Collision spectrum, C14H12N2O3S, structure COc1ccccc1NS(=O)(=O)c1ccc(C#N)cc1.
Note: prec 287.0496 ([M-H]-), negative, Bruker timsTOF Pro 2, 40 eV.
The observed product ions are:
M/Z  RA  Ion
102.035  53  C7H4N-
107.038  3  C6H5NO-
118.030  41
165.997  29  C7H4NO2S-
179.062  9
181.053  2
191.062  2
206.048  3
207.057  100
